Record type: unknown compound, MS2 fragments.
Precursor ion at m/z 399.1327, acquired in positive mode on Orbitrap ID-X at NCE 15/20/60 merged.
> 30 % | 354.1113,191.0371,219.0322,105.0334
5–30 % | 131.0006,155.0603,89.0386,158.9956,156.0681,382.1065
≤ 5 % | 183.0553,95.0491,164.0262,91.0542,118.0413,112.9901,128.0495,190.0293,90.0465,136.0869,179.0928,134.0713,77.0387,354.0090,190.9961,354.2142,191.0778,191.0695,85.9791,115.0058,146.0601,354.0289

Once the [M+H]+ adduct is accounted for, M = 399.1327 - 1.0073 = 398.1254 Da.
Formula: C19H19ClN6O2, -0.9 ppm, RDBE 13 (one of 85 candidates at 5 ppm).
Explained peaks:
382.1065 C19H17ClN5O2+, loss of ammonia (H3N)
354.1113 C18H17ClN5O+, loss of formamide (or NH3 + CO) (CH3NO)
219.0322 C11H8ClN2O+, loss of C8H12N4O
191.0371 C10H8ClN2+, loss of C9H12N4O2
183.0553 C11H7N2O+, loss of C8H13ClN4O
156.0681 C10H8N2+, loss of C9H12ClN4O2
155.0603 C10H7N2+, loss of C9H13ClN4O2
105.0334 C7H5O+, loss of C12H15ClN6O; benzoyl
89.0386 C7H5+, loss of C12H15ClN6O2
Substructure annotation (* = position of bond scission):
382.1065 *C(=O)C1c2cnn(C)c2CCN1C(=O)c1ccc(Cn2cc(Cl)cn2)cc1
354.1113 *C1c2cnn(C)c2CCN1C(=O)c1ccc(Cn2cc(Cl)cn2)cc1
219.0322 *C(=O)c1ccc(Cn2cc(Cl)cn2)cc1
191.0371 *c1ccc(Cn2cc(Cl)cn2)cc1
Solution: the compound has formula C19H19ClN6O2 and SMILES c1(Cl)cnn(Cc2ccc(C(=O)N3CCc4c(cnn4C)C3C(N)=O)cc2)c1.
